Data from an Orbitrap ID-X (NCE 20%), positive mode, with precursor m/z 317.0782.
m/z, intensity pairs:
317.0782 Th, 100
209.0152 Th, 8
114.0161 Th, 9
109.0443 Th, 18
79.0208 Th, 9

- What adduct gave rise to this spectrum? [M+Na]+
- Theoretical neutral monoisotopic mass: 294.0892
- Formula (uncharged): C18H14O4
